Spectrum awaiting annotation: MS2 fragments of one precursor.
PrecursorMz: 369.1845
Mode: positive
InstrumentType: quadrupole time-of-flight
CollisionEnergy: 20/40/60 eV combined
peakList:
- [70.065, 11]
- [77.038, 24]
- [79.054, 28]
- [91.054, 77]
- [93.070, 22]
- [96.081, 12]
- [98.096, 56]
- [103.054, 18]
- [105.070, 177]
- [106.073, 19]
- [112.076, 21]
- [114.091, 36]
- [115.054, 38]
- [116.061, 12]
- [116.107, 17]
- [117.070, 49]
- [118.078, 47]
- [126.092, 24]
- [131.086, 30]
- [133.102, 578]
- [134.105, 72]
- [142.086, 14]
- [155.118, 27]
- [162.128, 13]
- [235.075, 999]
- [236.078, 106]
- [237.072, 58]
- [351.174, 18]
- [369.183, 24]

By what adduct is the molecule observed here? [M+H]+. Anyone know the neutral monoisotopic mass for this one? 368.1770. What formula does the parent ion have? C18H29N2O4S+. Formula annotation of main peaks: 133.102 C10H13+; 117.070 C9H9+; 98.096 C6H12N+. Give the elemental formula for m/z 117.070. C9H9+. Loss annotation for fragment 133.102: C8H16N2O4S. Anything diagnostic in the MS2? 77.038 = phenyl. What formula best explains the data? C18H28N2O4S. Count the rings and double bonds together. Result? 6. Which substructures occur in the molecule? amide, sulfonamide, benzene ring, morpholine. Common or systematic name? N-[2-(2,6-dimethylmorpholin-4-yl)-2-oxoethyl]-2,3,5,6-tetramethylbenzene-1-sulfonamide. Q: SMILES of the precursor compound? Cc1cc(C)c(C)c(S(=O)(=O)NCC(=O)N2CC(C)OC(C)C2)c1C.
